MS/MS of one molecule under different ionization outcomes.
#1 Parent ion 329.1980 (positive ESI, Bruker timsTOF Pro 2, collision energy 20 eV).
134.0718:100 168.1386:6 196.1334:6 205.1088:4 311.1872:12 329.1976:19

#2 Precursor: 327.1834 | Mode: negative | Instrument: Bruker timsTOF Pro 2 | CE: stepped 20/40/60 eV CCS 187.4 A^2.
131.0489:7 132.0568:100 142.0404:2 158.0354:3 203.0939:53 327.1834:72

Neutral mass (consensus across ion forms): 328.1907 from 329.1980 as [M+H]+; 328.1907 from 327.1834 as [M-H]-
Composition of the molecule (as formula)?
C18H24N4O2
Determine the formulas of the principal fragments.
from the [M+H]+ precursor, 311.1872 C18H23N4O+; 205.1088 C10H13N4O+; 196.1334 C11H18NO2+; 168.1386 C10H18NO+; 134.0718 C7H8N3+
Annotation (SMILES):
CC(NC(=O)CC1CCCCC1)C(=O)Nc1cccc2[nH]cnc12
